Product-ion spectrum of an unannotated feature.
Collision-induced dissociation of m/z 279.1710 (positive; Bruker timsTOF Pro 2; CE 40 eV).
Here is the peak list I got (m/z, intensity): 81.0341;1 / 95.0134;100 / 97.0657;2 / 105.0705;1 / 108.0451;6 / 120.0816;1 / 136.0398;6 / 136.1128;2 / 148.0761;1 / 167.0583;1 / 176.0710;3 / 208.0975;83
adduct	[M+H]+
formula	C15H22N2O3
smiles	COC1CC(CN2CCCC2)N(C(=O)c2ccoc2)C1
name	(2S,4S)-1-(furan-3-carbonyl)-4-methoxy-2-[(pyrrolidin-1-yl)methyl]pyrrolidine
